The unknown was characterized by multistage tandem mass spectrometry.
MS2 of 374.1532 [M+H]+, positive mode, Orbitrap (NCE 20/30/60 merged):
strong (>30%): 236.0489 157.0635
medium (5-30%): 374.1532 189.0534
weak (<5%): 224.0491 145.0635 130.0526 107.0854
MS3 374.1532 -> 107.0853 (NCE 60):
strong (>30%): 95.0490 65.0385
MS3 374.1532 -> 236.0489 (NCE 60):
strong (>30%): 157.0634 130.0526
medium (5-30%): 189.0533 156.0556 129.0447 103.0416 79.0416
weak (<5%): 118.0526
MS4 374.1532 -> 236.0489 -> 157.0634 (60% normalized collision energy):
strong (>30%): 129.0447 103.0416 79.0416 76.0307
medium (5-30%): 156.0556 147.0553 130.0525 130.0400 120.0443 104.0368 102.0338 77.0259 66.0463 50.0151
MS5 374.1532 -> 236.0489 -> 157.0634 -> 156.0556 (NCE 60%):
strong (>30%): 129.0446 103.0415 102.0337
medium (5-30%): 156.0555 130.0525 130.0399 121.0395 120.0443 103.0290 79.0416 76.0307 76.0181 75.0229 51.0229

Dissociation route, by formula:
C19H24N3O3S+ -(C11H13N3O3S)-> C8H11+
C19H24N3O3S+ -(C9H14O)-> C10H10N3O2S+ -(CH3O2S)-> C9H7N3+ -(H)-> C9H6N3+
Question: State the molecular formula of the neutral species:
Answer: C19H23N3O3S
Question: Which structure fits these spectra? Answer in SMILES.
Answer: C12(CCOCC1)CN(c1ncnc3ccc(S(C)(=O)=O)cc13)C2C1CC1
Question: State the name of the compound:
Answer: 4-{1-cyclopropyl-7-oxa-2-azaspiro[3.5]nonan-2-yl}-6-methanesulfonylquinazoline
